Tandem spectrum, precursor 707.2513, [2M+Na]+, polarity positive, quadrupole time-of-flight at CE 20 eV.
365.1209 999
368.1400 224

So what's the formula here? C15H17F3N4O2. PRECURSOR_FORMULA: C30H34F6N8NaO4+.
